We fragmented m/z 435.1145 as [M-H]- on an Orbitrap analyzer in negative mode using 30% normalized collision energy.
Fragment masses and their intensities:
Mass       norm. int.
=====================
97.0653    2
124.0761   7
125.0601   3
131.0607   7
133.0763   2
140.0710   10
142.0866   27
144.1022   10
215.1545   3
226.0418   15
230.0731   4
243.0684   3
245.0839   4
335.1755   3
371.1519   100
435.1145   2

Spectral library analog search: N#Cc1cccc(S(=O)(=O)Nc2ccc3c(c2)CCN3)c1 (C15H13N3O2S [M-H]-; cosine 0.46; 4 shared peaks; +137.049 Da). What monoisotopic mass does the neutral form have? 436.1224. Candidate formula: C21H25ClN2O4S. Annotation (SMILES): c12ccccc1C(NCCCCCCC(=O)O)c1ccc(Cl)cc1S(=O)(=O)N2C. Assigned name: Tianeptine.
